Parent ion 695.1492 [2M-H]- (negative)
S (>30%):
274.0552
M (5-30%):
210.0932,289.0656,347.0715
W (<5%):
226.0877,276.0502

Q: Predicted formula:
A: C16H16N2O5S
Q: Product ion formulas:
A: 274.0552 C14H12NO3S-; 210.0932 C14H12NO-
Q: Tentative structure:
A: Cc1ccccc1C(=O)Nc1cccc(S(=O)(=O)NCC(=O)O)c1
Q: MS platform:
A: Bruker timsTOF Pro 2
Q: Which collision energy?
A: 60 eV
Q: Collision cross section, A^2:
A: 236.2
